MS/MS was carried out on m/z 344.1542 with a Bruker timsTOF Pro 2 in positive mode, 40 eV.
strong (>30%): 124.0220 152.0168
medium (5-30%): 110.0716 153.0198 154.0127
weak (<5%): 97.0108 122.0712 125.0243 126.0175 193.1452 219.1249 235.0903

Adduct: [M+H]+
MolecularFormula: C17H21N5OS
Translate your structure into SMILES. c1(N(C)C2CCN(C(=O)c3cnc(C4CC4)s3)CC2)cccnn1
